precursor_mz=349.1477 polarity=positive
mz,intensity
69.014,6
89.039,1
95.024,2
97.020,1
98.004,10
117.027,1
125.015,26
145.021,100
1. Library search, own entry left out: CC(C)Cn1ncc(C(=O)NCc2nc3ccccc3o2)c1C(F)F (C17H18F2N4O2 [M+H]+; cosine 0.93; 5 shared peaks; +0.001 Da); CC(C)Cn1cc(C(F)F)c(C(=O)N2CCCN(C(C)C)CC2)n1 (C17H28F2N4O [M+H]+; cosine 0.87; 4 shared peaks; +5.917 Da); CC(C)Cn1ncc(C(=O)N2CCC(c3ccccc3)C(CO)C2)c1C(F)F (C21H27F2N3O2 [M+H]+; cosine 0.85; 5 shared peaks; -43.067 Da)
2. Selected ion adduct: [M+H]+
3. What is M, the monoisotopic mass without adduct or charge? 348.1398
4. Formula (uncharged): C17H18F2N4O2
5. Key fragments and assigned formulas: 145.021 C5H3F2N2O+, 125.015 C5H2FN2O+
6. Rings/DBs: 10
7. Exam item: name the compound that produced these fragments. 5-(difluoromethyl)-1-(2-methylpropyl)-N-(3-oxo-2,3-dihydro-1H-isoindol-4-yl)-1H-pyrazole-4-carboxamide
8. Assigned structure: CC(C)Cn1ncc(C(=O)Nc2cccc3c2C(=O)NC3)c1C(F)F
9. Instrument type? Bruker timsTOF Pro 2
10. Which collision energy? 60 eV
11. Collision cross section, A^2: 177.5
